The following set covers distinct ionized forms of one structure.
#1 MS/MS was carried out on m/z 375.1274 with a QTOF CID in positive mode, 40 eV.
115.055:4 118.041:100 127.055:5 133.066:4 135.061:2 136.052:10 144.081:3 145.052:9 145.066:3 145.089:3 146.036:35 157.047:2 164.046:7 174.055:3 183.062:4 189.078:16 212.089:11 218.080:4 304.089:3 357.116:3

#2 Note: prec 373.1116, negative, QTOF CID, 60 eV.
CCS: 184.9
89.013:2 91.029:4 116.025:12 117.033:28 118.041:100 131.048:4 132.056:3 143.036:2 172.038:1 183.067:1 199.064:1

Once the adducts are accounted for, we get 374.1201 from 375.1274 as [M+H]+, 374.1189 from 373.1116 as [M-H]-.
1. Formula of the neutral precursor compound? C18H16F2N4O3
2. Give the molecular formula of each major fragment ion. from the [M+H]+ precursor, 357.116 C18H15F2N4O2+; 218.080 C12H12NO3+; 212.089 C11H12F2NO+; 183.062 C10H9F2O+; 127.055 C7H8FO+
3. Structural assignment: c1nc2ccc(C(=O)N3CCOC(c4ccc(OC(F)F)cc4)C3)nc2[nH]1
4. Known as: 2-[4-(difluoromethoxy)phenyl]-4-{3H-imidazo[4,5-b]pyridine-5-carbonyl}morpholine
